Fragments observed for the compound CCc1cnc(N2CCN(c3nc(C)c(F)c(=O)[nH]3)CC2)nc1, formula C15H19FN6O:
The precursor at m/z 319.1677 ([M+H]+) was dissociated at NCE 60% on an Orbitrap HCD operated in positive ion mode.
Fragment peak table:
INTENSE (>30%):
150.1022 [C8H12N3+]; 170.0722 [C7H9FN3O+]
MODERATE (5-30%):
108.0804; 123.0913; 127.0298 [C5H4FN2O+]; 128.0502; 135.0787; 153.0455 [C7H6FN2O+]
FAINT (<5%):
124.0865 [C6H10N3+]; 176.1180 [C10H14N3+]
